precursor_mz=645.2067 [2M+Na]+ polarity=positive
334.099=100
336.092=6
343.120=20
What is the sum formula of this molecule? C17H17N3OS. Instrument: Bruker timsTOF Pro 2. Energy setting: 20 eV. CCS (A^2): 248.8.
